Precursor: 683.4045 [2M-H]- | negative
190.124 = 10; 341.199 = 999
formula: C19H26N4O2
precursor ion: C38H51N8O4-
fragments: 341.199 C19H25N4O2-
groups: phenol, urea, benzene ring, piperidine, pyrazole
smiles: Cc1nn(C)c(C)c1NC(=O)N1CCCCC1Cc1ccc(O)cc1
instrument: Bruker timsTOF Pro 2
collision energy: 20 eV
ccs: 261.4
